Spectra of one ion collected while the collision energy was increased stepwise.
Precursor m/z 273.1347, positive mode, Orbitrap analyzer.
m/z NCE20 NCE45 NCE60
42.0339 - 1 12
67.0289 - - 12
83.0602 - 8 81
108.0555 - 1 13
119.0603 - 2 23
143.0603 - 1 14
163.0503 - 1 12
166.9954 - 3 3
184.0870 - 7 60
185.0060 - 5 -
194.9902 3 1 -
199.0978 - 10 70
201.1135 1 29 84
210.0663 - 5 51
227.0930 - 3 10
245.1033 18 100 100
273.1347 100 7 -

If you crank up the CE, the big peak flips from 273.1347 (C14H17N4O2+) to 245.1033 (C12H13N4O2+).
How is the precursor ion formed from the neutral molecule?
[M+H]+
What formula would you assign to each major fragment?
245.1033 C12H13N4O2+, 210.0663 C12H8N3O+, 201.1135 C11H13N4+, 199.0978 C11H11N4+, 184.0870 C11H10N3+, 108.0555 C5H6N3+
Which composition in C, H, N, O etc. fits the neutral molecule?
C14H16N4O2
In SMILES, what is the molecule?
C(=O)(OCC)c1ccc(Nc2nc(C)cc(N)n2)cc1
